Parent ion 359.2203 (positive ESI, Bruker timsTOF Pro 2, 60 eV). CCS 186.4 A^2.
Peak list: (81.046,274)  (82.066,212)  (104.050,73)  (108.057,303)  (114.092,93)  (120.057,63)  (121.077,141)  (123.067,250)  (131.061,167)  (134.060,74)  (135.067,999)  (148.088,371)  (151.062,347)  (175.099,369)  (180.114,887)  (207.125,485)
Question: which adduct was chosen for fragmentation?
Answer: [M+H]+
Question: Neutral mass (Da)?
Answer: 358.2117
Question: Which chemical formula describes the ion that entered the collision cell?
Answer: C18H27N6O2+
Question: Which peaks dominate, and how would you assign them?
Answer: 207.125 C10H15N4O+, 180.114 C9H14N3O+, 135.067 C6H7N4+
Question: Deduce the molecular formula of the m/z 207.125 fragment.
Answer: C10H15N4O+
Question: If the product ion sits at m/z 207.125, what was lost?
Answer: C8H12N2O
Question: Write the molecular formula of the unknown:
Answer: C18H26N6O2
Question: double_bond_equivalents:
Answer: 9
Question: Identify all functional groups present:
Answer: methoxy; secondary amine; aniline nitrogen; pyridine; pyrrolidine; pyrimidine
Question: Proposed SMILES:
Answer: COc1cc(C(C)NCC2CC(OC)CN2c2cc(N)ncn2)ccn1
